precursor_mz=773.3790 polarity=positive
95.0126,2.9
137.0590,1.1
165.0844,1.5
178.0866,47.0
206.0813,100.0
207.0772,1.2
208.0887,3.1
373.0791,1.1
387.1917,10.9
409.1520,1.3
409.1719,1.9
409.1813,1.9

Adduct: [2M+H]+
Neutral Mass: 386.1842
Formula: C21H26N2O5
Smiles: CCOc1ccc(CNC(=O)C2CCCCN2C(=O)c2ccco2)cc1OC
Name: N-[(4-ethoxy-3-methoxyphenyl)methyl]-1-(furan-2-carbonyl)piperidine-2-carboxamide
Instrument: Bruker timsTOF Pro 2
Collision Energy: stepped 20/40/60 eV
Ccs: 262.5
